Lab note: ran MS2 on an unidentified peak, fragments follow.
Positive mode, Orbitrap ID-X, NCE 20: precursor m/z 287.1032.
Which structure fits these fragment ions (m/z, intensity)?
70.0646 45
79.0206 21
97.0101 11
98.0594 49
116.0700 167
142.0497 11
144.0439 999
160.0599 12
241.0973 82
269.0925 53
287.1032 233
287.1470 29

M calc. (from [M+H]+): 287.1032 - 1.0073 = 286.0959 Da
How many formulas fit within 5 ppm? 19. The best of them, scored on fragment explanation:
C10H17F3N2O2S -1.3 ppm, 15%
C15H14N2O4 +2.0 ppm, 83%
C12H15FN2O5 -2.0 ppm, 14%
C8H11F5N6 -2.1 ppm, 72%
C13H16F2N2OS +2.7 ppm, 78%
m/z 241.0973 fits C14H13N2O2+ from C15H14N2O4 but has no sub-formula in C13H16F2N2OS.
Given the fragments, C15H14N2O4 is the most plausible formula (+2.0 ppm; RDBE 10).
Assign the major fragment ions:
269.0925 C15H13N2O3+, loss of water (H2O)
241.0973 C14H13N2O2+, loss of formic acid (or H2O + CO) (CH2O2)
144.0439 C9H6NO+, loss of C6H9NO3
116.0700 C5H10NO2+, loss of C10H5NO2
98.0594 C5H8NO+, loss of C10H7NO3
Annotation: O=C(O)C1CCN(C(=O)c2cc(-c3ccccc3)no2)C1, C15H14N2O4
